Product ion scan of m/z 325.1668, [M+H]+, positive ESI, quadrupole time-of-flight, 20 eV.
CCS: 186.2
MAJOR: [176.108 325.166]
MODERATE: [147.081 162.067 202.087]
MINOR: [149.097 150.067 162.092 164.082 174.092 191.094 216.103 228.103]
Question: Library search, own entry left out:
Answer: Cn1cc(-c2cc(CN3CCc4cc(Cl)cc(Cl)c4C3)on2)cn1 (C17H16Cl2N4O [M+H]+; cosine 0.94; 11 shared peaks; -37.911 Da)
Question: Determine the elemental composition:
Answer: C18H20N4O2
Question: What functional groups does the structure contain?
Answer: methoxy; tertiary amine; benzene ring; pyrazole
Question: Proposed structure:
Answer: COc1ccc2c(c1)CN(Cc1cc(-c3cnn(C)c3)no1)CC2
Question: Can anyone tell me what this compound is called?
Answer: 7-methoxy-2-{[3-(1-methyl-1H-pyrazol-4-yl)-1,2-oxazol-5-yl]methyl}-1,2,3,4-tetrahydroisoquinoline
